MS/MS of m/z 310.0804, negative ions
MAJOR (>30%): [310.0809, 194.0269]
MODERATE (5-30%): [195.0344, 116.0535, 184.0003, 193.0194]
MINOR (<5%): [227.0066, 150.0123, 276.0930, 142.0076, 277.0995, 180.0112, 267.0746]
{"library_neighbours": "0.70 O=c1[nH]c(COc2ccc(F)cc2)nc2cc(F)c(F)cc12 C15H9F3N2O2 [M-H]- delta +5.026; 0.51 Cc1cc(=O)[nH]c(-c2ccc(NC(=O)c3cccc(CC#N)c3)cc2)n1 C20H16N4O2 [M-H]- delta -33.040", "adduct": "[M-H]-", "formula": "C12H17N5OS2", "fragments": "195.0344 C7H7N4OS-, 150.0123 C6H4N3S-", "smiles": "CN(Cc1nccs1)C(=O)Nc1nnc(C(C)(C)C)s1", "name": "1-(5-tert-butyl-1,3,4-thiadiazol-2-yl)-3-methyl-3-[(1,3-thiazol-2-yl)methyl]urea", "instrument": "Bruker timsTOF Pro 2", "collision_energy": "20 eV", "ccs": "177.7"}
